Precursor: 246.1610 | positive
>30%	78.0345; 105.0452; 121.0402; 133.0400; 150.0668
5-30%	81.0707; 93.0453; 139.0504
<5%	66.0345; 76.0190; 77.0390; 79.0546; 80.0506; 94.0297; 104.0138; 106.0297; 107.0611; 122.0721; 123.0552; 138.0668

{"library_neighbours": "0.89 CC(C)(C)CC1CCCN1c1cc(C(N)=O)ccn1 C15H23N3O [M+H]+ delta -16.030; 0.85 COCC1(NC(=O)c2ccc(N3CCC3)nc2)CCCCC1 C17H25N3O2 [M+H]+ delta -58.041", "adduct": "[M+H]+", "formula": "C14H19N3O", "fragments": "150.0668 C7H8N3O+; 133.0400 C7H5N2O+; 121.0402 C6H5N2O+; 105.0452 C6H5N2+; 78.0345 C5H4N+", "smiles": "NC(=O)c1ccnc(N2CCC3CCCCC32)c1", "instrument": "Bruker timsTOF Pro 2", "collision_energy": "60 eV"}
